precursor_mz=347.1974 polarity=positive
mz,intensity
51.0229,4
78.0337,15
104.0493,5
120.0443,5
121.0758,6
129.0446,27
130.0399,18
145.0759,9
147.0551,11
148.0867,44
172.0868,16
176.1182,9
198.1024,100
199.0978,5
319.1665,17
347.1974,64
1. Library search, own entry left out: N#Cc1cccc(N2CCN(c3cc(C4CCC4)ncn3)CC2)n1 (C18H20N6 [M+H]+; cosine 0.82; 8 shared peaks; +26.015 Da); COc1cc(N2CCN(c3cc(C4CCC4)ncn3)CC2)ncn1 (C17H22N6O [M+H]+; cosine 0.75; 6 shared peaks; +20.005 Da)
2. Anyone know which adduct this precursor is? [M+H]+
3. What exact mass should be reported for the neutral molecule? 346.1906
4. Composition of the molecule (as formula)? C20H22N6
5. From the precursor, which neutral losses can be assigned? C2H4 (ethylene) to 319.1665
6. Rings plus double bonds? 13
7. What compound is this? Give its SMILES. c1ccc2nc(N3CCN(c4cc(C5CCC5)ncn4)CC3)cnc2c1
8. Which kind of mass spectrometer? Orbitrap ID-X, MSn scans merged into one pseudo-MS2
9. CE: stepped or merged NCE 20/40/45/60
